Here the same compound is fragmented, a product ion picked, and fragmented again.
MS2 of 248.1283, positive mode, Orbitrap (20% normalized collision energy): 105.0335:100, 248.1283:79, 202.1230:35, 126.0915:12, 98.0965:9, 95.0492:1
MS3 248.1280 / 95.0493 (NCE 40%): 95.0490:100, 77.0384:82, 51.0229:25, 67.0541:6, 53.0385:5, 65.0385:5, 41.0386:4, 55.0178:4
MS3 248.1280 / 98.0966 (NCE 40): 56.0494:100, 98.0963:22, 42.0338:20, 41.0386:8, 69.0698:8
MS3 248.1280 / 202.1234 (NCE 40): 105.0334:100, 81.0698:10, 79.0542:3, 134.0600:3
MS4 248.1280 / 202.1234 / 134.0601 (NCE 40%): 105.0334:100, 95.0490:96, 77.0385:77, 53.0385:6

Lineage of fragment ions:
C14H18NO3+, minus C8H11NO2 gives C6H7O+
C14H18NO3+, minus C8H6O3 gives C6H12N+
C14H18NO3+, minus CH2O2 gives C13H16NO+, minus C5H8 gives C8H8NO+
What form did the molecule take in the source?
[M+H]+
Which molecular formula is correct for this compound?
C14H17NO3
Annotation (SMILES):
CC1(C(=O)O)CCN(C(=O)c2ccccc2)CC1
